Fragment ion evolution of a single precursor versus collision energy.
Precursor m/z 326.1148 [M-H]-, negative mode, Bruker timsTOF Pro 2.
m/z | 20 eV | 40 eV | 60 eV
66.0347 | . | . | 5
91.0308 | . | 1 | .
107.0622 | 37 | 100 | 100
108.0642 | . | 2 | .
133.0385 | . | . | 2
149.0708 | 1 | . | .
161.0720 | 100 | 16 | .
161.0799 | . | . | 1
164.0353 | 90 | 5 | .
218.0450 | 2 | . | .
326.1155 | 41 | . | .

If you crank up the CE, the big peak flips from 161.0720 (C9H9N2O-) to 107.0622 (C6H7N2-).
Which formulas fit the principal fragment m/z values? 164.0353 C8H6NO3-, 161.0720 C9H9N2O-, 107.0622 C6H7N2-
Give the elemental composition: C17H17N3O4
Any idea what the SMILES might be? Cc1cccc(NC(=O)CCNC(=O)c2ccc3c(c2)OCO3)n1
